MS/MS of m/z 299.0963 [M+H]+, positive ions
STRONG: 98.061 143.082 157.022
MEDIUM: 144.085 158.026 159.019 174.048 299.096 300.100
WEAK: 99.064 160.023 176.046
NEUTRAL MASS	298.0884
CANDIDATE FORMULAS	C15H14N4OS (+0.6 ppm), C14H16ClFN2O2 (+2.0 ppm), C12H15FN4O2S (-3.2 ppm), C9H17Cl2FN6 (+4.8 ppm), C8H19N4O4PS (+8.6 ppm); 44 CHNOPSFCl formulas within 10 ppm
FORMULA	C14H16ClFN2O2
RDBE	7
SMILES	CC(NC(=O)C1CCCC(=O)N1)c1cc(Cl)ccc1F
NAME	(2R)-N-[(1R)-1-(5-chloro-2-fluorophenyl)ethyl]-6-oxopiperidine-2-carboxamide
INSTRUMENT	Bruker timsTOF Pro 2
COLLISION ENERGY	20 eV
CCS	174.7
